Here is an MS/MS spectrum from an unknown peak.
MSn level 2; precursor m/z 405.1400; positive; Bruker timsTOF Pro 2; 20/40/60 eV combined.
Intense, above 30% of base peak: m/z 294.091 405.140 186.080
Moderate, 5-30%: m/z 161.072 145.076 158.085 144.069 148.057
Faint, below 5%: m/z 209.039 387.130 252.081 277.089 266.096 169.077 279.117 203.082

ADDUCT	[M+H]+
NEUTRAL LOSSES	H2O (water) to 387.130
FORMULA	C19H21FN4O3S
GROUPS	amide, sulfonamide, benzene ring, imidazole, aryl fluoride
SMILES	c1cc(F)ccc1NC(=O)CCc1nc2cc(S(=O)(=O)N(C)C)ccc2n1C
NAME	3-[5-(dimethylsulfamoyl)-1-methyl-1H-1,3-benzodiazol-2-yl]-N-(4-fluorophenyl)propanamide
